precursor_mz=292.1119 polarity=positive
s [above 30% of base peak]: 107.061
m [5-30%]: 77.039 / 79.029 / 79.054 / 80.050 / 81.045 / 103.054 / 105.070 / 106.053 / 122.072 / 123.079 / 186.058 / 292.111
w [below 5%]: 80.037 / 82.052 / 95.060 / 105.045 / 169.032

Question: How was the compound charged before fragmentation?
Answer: [M+H]+
Question: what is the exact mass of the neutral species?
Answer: 291.1041
Question: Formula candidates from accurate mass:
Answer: C14H17N3O2S (+1.6 ppm), C8H20Cl2FN5O (+5.9 ppm), C6H16ClF2N7O2 (+8.3 ppm); 36 CHNOPSFCl formulas within 10 ppm
Question: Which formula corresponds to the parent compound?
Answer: C14H17N3O2S
Question: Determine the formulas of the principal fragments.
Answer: 107.061 C6H7N2+; 106.053 C6H6N2+; 105.070 C8H9+; 79.029 C4H3N2+; 77.039 C6H5+
Question: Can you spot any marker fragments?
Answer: 77.039 = phenyl
Question: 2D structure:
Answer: CCc1ccccc1S(=O)(=O)NC(C)c1cnccn1
Question: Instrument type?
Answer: Bruker timsTOF Pro 2
Question: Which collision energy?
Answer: stepped 20/40/60 eV
Question: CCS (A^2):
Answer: 163.9
